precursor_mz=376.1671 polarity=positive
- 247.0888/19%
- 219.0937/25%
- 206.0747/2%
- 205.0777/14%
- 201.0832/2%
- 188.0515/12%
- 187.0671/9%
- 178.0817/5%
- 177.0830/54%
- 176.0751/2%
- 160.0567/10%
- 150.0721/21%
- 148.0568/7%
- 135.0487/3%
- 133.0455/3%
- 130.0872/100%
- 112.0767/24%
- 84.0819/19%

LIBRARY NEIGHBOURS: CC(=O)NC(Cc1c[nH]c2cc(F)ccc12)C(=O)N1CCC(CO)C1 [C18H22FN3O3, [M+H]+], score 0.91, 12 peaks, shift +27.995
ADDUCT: [M+H]+
FORMULA: C19H22FN3O4
FRAGMENTS: 247.0888 C13H12FN2O2+, 219.0937 C12H12FN2O+, 205.0777 C11H10FN2O+, 177.0830 C10H10FN2+, 150.0721 C9H9FN+, 130.0872 C6H12NO2+, 112.0767 C6H10NO+, 84.0819 C5H10N+
DIAGNOSTIC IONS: 84.0819 = tetrahydropyridinium (piperidine type)
RDBE: 10
NAME: 1-[2-acetamido-3-(6-fluoro-1H-indol-3-yl)propanoyl]piperidine-3-carboxylic acid
SMILES: CC(=O)NC(Cc1c[nH]c2cc(F)ccc12)C(=O)N1CCCC(C(=O)O)C1
INSTRUMENT: Bruker timsTOF Pro 2
COLLISION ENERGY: 20/40/60 eV combined
CCS: 184.1
